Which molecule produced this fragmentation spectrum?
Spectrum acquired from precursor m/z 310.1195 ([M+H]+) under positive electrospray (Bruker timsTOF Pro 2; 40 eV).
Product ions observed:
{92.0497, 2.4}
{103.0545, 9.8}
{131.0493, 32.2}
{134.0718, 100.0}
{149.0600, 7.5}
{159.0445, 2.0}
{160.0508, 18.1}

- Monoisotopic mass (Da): 309.1113
- Which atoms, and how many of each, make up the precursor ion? C17H16N3O3+
- Peak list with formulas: 160.0508 C8H6N3O+; 149.0600 C9H9O2+; 134.0718 C7H8N3+; 131.0493 C9H7O+; 103.0545 C8H7+
- Label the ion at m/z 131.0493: C9H7O+
- Determine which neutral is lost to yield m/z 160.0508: C9H10O2
- Chemical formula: C17H15N3O3
- how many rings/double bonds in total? 12
- Does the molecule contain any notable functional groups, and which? carboxylic acid; amide; benzene ring; imidazole
- Connectivity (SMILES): O=C(CCc1ccccc1C(=O)O)Nc1nc2ccccc2[nH]1
- What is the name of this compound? 2-{2-[(1H-1,3-benzodiazol-2-yl)carbamoyl]ethyl}benzoic acid
